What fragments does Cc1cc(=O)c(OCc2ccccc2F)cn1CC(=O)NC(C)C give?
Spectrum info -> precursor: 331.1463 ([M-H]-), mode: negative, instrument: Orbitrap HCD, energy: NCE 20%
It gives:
122.0243  2 <C6H4NO2->, 123.0321  5 <C6H5NO2->, 137.0475  98 <C7H7NO2->, 143.0495  32, 180.0811  4 <C13H10N->, 198.0917  3 <C13H12NO->, 208.0760  4 <C14H10NO->, 211.0633  3 <C13H9NO2->, 220.0844  12 <C11H12N2O3->, 221.0923  10 <C11H13N2O3->, 222.1001  14 <C11H14N2O3->, 226.0865  12 <C14H12NO2->, 231.0691  36, 232.0770  8, 246.0926  100, 331.1455  91 <C18H20FN2O3->.
